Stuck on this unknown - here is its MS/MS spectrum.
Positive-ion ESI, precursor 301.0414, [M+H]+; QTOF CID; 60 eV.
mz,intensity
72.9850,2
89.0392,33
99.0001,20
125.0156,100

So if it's [M+H]+, the molecule itself is 301.0414 - 1.0073 = 300.0341 Da.
Taking C12H13ClN2O3S from the 69 candidates at 10 ppm (+1.9 ppm error, RDBE 7).
The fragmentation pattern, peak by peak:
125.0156 C7H6Cl+, loss of C5H8N2O3S; chlorobenzyl
89.0392 C7H5+, loss of C5H9ClN2O3S
Hit: 5-{[(2-chlorophenyl)methanesulfinyl]methyl}-3-(methoxymethyl)-1,2,4-oxadiazole, C12H13ClN2O3S, COCc1noc(CS(=O)Cc2ccccc2Cl)n1
